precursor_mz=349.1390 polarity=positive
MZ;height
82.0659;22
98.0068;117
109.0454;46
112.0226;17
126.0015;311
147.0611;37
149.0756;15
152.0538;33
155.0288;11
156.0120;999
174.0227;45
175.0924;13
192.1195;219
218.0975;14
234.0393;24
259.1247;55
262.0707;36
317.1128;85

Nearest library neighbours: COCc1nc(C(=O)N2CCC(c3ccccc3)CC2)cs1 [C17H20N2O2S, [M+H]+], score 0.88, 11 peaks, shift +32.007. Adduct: [M+H]+. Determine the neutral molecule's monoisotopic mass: 348.1308. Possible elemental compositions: C26H17F (+0.8 ppm), C12H21ClN6O4 (+1.3 ppm), C18H21FN2O2S (+2.7 ppm); 84 CHNOPSFCl formulas within 10 ppm. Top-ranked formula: C18H21FN2O2S. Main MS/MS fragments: 317.1128 C17H18FN2OS+; 192.1195 C12H15FN+; 156.0120 C6H6NO2S+. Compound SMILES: COCc1nc(C(=O)N2CCC(Cc3ccc(F)cc3)CC2)cs1. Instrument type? Bruker timsTOF Pro 2. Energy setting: 40 eV. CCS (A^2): 186.2.
